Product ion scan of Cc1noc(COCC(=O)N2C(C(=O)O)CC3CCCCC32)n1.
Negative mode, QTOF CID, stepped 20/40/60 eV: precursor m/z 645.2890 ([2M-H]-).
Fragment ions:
97.040 | 9 = C4H5N2O-,
166.089 | 7 = C9H12NO2-,
166.123 | 10 = C10H16NO-,
168.103 | 6 = C9H14NO2-,
322.141 | 100 = C15H20N3O5-
